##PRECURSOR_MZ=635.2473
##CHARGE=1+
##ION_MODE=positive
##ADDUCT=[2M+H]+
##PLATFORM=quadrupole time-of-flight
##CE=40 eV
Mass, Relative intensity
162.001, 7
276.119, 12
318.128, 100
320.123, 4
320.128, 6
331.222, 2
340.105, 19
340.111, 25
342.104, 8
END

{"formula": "C16H19N3O2S", "fragments": "162.001 C8H4NOS+", "smiles": "CC(=O)N1CCC(CN(C)C(=O)c2ccc3ncsc3c2)C1", "name": "N-[(1-acetylpyrrolidin-3-yl)methyl]-N-methyl-1,3-benzothiazole-6-carboxamide"}
